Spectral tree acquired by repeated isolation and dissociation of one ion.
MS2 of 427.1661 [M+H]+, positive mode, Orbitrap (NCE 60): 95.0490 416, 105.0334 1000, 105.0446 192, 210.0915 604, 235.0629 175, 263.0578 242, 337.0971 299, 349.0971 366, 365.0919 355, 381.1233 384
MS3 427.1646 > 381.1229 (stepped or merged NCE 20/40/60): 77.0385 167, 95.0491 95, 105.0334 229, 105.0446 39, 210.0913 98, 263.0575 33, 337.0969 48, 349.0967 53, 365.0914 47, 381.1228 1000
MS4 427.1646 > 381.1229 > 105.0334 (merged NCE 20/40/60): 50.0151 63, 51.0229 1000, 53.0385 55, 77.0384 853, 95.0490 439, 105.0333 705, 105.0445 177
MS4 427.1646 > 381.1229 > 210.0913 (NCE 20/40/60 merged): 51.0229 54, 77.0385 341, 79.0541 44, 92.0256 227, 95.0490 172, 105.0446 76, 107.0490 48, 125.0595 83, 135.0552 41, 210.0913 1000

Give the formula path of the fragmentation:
C26H23N2O4+ -(C2H6O)-> C24H17N2O3+ -(C17H12N2O2)-> C7H5O+
FORMULA: C26H22N2O4
SMILES: CCOC(=O)c1nn(-c2cccc(OC)c2)c(-c2ccccc2)c1C(=O)c1ccccc1
